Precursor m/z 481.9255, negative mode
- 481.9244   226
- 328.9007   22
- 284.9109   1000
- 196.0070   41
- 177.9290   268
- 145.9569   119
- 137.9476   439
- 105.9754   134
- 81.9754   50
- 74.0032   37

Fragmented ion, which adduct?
[M-H]-
What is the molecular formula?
C18H11Cl2N3O3S3
Can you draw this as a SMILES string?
CS(=O)(=O)c1ccc(NC(=O)c2cc(C#N)c(Sc3c(Cl)cncc3Cl)s2)cc1
Which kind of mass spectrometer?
Orbitrap ID-X
Which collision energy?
stepped or merged NCE 20/30/60
